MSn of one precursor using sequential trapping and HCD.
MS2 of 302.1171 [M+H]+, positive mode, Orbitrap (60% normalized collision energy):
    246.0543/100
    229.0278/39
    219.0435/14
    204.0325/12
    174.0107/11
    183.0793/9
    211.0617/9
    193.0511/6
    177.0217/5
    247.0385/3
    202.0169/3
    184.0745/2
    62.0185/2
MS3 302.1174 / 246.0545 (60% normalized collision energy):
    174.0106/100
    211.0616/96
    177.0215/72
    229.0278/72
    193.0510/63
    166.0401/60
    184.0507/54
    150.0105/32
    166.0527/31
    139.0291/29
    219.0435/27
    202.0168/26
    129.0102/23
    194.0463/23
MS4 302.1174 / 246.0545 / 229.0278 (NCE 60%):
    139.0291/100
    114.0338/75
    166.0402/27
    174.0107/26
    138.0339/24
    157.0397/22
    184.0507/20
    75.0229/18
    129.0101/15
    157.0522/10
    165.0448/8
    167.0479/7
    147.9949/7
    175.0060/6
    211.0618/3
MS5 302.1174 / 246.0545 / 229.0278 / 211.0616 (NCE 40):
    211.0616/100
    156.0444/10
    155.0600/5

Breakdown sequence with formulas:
C15H17ClN5+, minus C4H8 gives C11H9ClN5+, minus H3N gives C11H6ClN4+
Question: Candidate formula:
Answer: C15H16ClN5
Question: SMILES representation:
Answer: CC(C)(C)n1nc(-c2ccc(Cl)cc2)c2c(N)ncnc21
Question: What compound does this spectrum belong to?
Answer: PP-2
